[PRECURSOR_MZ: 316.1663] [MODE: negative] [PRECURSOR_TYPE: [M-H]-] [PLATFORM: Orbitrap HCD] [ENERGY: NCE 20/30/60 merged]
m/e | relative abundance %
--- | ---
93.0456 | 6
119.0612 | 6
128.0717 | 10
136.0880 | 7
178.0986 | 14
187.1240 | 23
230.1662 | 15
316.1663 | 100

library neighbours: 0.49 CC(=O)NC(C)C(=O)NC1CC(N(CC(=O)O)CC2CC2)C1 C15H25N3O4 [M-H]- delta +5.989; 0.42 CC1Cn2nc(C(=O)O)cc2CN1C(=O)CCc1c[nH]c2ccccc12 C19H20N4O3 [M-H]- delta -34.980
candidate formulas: C17H23N3O3 (-1.2 ppm), C13H27F3NO2P (+1.3 ppm), C12H23F4N3O2 (+3.0 ppm), C10H20FN9O2 (+3.7 ppm), C12H26F3N3OS (-4.1 ppm); 14 CHNOPSFCl formulas within 5 ppm
formula: C17H23N3O3
precursor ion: C17H22N3O3-
smiles: CC(=O)N1CCN(c2cccc(C(=O)O)n2)CC12CCCCC2
